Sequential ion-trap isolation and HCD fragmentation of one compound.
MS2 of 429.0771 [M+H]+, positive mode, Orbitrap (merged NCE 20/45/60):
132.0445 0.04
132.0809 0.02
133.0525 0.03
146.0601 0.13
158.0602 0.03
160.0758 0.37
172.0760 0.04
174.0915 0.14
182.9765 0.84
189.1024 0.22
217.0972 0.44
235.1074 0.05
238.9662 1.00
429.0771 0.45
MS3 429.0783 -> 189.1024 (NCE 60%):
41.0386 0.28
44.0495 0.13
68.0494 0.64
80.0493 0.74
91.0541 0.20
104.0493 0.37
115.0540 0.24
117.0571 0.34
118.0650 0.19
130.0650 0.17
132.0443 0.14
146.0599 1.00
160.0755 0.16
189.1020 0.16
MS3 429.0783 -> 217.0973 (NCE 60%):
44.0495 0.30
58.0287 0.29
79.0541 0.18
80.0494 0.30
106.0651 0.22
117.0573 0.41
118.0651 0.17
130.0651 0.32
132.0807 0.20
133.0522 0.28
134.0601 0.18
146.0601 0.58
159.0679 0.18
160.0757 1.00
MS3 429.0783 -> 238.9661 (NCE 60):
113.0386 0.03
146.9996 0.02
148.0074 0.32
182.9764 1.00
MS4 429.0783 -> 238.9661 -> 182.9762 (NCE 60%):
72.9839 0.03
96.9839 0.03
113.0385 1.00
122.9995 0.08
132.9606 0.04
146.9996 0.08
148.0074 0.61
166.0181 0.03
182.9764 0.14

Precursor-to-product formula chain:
C22H19Cl2N2O3+ -(C11H6Cl2O2)-> C11H13N2O+
C22H19Cl2N2O3+ -(C10H6Cl2O)-> C12H13N2O2+
C22H19Cl2N2O3+ -(C11H14N2O)-> C11H5Cl2O2+ -(C2O2)-> C9H5Cl2+
formula	C22H18Cl2N2O3
smiles	O=C(c1ccc(-c2c(Cl)cccc2Cl)o1)N1CC2CC(C1)c1cccc(=O)n1C2
